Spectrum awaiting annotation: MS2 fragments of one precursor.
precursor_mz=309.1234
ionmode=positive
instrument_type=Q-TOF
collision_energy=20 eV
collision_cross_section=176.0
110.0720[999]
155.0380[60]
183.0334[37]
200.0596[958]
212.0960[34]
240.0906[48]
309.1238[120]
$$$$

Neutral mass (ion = [M+H]+): 309.1234 - 1.0073 = 308.1161 Da.
44 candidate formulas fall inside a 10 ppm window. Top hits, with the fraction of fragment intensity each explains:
C18H16N2O3 +0.1 ppm, 100%
C8H14F2N8O3 +1.4 ppm, 100%
C13H17ClN6O +2.9 ppm, 100%
On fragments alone C13H17ClN6O and C18H16N2O3 are a draw. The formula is C13H17ClN6O (+2.9 ppm, RDBE 8).
Taking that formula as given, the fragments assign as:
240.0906 C11H15ClN3O+, loss of C2H3N3
200.0596 C8H11ClN3O+, loss of C5H7N3
183.0334 C8H8ClN2O+, loss of C5H10N4
155.0380 C7H8ClN2+, loss of C6H10N4O
110.0720 C5H8N3+, loss of C8H10ClN3O
Output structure CC(C)c1ncc(Cl)c(C(=O)NC(C)(C)c2nnc[nH]2)n1, formula C13H17ClN6O.
